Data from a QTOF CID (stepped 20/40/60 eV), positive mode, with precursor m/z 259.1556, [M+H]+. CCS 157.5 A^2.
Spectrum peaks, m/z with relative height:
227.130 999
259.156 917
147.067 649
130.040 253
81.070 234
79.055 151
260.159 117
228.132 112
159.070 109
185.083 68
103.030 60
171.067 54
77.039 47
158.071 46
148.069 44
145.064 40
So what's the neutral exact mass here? 258.1481. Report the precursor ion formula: C14H19N4O+. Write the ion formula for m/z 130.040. C7H4N3+. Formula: C14H18N4O. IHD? 8. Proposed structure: COC1CCCCC1Nc1ccc2nccnc2n1.
